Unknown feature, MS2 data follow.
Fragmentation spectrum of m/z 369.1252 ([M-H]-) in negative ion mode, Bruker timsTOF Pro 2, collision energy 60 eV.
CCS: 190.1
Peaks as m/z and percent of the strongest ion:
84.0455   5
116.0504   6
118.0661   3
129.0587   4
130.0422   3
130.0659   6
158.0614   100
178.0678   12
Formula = C20H19FN2O4
Rdbe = 12
Smiles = O=C(NC(Cc1ccccc1)C(=O)O)c1cc(N2CCCC2=O)ccc1F
